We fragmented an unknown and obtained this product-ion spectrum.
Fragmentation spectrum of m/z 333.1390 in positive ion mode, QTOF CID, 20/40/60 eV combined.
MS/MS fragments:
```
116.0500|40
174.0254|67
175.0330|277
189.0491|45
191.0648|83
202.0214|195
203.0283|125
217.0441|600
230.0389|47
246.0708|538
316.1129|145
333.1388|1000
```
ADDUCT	[M+H]+
FORMULA	C16H20N4O2S
SMILES	CSc1ncc(C(=O)NCC(C)(C)C(N)=O)n1-c1ccccc1
